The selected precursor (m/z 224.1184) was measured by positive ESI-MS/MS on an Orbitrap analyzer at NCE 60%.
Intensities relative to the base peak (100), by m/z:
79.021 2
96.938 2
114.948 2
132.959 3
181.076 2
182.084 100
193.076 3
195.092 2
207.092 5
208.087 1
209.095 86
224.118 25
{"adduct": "[M]+", "formula": "C14H14N3+", "smiles": "C[n+]1c2cc(N)ccc2cc2ccc(N)cc21", "name": "3,6-Diamino-10-methylacridinium"}
